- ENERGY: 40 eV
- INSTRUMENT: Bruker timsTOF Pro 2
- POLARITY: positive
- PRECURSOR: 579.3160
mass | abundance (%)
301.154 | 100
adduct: [2M+Na]+
neutral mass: 278.1630
formula: C15H22N2O3
